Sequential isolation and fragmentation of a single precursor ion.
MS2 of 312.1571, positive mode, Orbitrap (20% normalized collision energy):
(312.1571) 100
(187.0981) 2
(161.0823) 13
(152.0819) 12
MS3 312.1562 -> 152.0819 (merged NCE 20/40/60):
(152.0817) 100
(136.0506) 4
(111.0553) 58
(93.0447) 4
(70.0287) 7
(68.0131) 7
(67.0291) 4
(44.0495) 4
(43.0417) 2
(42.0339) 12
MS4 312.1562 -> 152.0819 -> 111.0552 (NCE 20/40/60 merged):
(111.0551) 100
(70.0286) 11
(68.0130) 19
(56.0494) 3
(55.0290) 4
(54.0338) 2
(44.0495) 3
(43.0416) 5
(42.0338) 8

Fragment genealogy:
C15H18N7O+ -(C8H8N4)-> C7H10N3O+ -(C2H3N)-> C5H7N2O+
adduct: [M+H]+
formula: C15H17N7O
smiles: COc1cc(N2CCN(c3ccn4nccc4n3)CC2)ncn1
name: 4-methoxy-6-(4-{pyrazolo[1,5-a]pyrimidin-5-yl}piperazin-1-yl)pyrimidine
